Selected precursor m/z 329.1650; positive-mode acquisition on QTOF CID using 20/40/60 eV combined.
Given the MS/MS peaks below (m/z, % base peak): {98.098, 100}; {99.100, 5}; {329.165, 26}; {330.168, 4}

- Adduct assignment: [M+H]+
- Monoisotopic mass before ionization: 328.1569
- What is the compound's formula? C14H24N4O3S
- Proposed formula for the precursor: C14H25N4O3S+
- Contained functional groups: secondary amine; tertiary amine; sulfonamide; piperidine; piperazine
- What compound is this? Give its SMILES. O=S(=O)(Cc1ccon1)N1CCN(CC2CCNCC2)CC1
